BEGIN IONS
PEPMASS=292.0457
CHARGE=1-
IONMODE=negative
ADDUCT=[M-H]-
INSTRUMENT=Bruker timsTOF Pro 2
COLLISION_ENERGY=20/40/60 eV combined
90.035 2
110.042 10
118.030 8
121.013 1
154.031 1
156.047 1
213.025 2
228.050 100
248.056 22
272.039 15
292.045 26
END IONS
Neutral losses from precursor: FH (hydrogen fluoride) to 272.039; CO2 (carbon dioxide) to 248.056
Neutral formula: C14H12FNO3S
Structure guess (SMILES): CC(C(=O)Nc1cc(C(=O)O)ccc1F)c1ccsc1
